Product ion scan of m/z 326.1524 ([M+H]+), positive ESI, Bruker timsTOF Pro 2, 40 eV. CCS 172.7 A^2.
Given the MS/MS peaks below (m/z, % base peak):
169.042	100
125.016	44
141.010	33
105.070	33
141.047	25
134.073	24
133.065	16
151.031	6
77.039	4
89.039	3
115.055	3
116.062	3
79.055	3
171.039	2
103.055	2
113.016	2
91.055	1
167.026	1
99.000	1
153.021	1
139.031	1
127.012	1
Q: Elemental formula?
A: C17H24ClNO3
Q: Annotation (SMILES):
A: C1COCCC12CN(Cc1c(Cl)cccc1OCC)CCO2
